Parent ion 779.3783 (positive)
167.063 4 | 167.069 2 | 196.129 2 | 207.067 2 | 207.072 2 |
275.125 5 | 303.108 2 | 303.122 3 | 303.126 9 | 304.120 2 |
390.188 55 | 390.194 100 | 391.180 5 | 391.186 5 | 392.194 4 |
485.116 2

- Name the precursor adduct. [2M+H]+
- What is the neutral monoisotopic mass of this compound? 389.1838
- What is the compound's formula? C21H27NO6
- Please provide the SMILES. COc1c(C)c2c(c(O)c1CC=C(C)CCC(=O)N1CCOCC1)C(=O)OC2
- Instrument: Bruker timsTOF Pro 2
- Energy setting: 40 eV
- CCS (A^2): 261.4
